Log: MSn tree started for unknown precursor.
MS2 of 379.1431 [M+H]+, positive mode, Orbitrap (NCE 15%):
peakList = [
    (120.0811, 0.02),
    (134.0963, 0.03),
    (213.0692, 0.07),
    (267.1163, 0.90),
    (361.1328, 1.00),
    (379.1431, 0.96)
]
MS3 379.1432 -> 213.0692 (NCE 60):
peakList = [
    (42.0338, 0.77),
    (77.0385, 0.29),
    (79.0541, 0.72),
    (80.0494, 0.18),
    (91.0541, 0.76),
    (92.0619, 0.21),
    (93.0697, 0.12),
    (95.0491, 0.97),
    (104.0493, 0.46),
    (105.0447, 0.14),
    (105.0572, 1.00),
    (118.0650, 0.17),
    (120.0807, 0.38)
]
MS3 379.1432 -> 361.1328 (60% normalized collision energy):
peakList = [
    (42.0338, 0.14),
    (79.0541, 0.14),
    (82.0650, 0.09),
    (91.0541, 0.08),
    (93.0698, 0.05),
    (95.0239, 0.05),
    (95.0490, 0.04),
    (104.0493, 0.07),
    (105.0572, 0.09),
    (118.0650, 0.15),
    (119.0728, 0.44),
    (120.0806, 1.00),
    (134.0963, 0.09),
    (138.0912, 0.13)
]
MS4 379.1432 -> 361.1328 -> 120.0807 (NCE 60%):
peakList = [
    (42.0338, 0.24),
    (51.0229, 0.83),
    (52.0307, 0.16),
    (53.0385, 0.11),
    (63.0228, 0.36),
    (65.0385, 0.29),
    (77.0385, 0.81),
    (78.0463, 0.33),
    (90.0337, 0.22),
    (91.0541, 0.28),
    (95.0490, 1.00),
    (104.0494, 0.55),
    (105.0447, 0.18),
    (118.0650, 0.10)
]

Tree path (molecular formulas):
C17H23N4O4S+ -(C8H10N2O2)-> C9H13N2O2S+
C17H23N4O4S+ -(H2O)-> C17H21N4O3S+ -(C9H11N3O3S)-> C8H10N+
{"formula": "C17H22N4O4S", "smiles": "CN(C)c1cccc(S(=O)(=O)N2CCCC(n3cc(C(=O)O)cn3)C2)c1"}
